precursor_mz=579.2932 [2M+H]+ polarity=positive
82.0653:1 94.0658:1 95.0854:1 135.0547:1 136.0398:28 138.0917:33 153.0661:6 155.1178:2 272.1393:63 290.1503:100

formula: C15H19N3O3
precursor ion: C30H39N6O6+
groups: amide, lactam, pyridine
smiles: Cc1ccc(C(=O)NC2CCC(=O)NC23CCC3)c(=O)[nH]1
instrument: Bruker timsTOF Pro 2
collision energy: 20/40/60 eV combined
ccs: 226.9
